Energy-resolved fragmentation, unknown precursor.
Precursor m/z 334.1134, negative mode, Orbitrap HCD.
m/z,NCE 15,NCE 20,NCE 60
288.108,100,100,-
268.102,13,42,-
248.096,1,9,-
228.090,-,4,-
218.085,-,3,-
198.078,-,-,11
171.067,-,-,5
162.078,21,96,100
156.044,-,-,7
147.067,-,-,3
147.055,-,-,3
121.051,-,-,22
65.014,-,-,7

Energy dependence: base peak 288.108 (C11H13F3N5O-) at low CE -> 162.078 (C7H8N5-) at high CE.
Q: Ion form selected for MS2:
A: [M+HCOO]-
Q: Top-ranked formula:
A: C11H14F3N5O
Q: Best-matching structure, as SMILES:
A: Cc1nc(NC(CO)CC(F)(F)F)c2cnn(C)c2n1
